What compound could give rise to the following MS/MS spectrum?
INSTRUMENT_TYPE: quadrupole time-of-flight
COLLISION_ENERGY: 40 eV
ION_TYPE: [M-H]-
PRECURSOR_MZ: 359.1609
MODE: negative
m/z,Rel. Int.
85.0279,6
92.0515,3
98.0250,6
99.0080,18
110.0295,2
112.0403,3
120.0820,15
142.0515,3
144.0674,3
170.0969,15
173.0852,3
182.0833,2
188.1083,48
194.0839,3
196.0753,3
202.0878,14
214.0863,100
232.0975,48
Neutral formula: C19H24N2O5. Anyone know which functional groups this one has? carboxylic acid; amide; lactam; benzene ring; morpholine. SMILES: Cc1cccc(N2CC(C(=O)N3CCOC(CC(=O)O)C3)CC2=O)c1C. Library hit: 2-{4-[1-(2,3-dimethylphenyl)-5-oxopyrrolidine-3-carbonyl]morpholin-2-yl}acetic acid.
